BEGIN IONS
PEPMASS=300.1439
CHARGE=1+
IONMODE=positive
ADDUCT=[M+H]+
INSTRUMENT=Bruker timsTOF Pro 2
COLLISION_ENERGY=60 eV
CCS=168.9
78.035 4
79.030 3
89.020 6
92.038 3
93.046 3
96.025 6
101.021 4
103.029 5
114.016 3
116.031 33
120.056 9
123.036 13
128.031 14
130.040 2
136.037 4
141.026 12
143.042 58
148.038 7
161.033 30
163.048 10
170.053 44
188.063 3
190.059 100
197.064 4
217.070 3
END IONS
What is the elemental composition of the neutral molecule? C13H16F3N5. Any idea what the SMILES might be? Cc1cc(C(F)(F)F)nc(Nc2cnn(C(C)(C)C)c2)n1.
